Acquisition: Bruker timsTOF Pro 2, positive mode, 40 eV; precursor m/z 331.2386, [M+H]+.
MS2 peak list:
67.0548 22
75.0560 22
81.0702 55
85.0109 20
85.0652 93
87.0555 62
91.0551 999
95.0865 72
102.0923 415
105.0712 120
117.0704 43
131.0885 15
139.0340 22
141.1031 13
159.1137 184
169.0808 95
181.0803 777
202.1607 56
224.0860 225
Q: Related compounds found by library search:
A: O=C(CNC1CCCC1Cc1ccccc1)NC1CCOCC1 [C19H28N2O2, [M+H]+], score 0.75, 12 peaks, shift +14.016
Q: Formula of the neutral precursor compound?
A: C20H30N2O2
Q: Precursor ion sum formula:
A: C20H31N2O2+
Q: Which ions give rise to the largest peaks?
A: 159.1137 C7H15N2O2+; 105.0712 C8H9+; 102.0923 C5H12NO+; 91.0551 C7H7+; 85.0652 C5H9O+
Q: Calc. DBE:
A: 7
Q: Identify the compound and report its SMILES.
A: C1CCC(NCC(=O)NC2CCOCC2)C(Cc2ccccc2)C1
